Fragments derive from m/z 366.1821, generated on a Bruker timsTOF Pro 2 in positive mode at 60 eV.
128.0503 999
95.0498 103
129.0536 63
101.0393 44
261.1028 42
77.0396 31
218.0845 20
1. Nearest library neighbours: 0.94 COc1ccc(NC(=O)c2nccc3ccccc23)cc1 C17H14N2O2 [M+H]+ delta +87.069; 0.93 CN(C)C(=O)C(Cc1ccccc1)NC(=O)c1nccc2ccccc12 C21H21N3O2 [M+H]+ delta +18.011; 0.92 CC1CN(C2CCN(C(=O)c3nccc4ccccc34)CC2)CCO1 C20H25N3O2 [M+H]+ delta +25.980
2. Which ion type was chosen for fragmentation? [M+H]+
3. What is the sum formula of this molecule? C21H23N3O3
4. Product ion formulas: 261.1028 C17H13N2O+, 128.0503 C9H6N+, 95.0498 C6H7O+, 77.0396 C6H5+
5. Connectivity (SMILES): Cc1ccc(C(CNC(=O)c2ccc3ccccc3n2)N2CCOCC2)o1
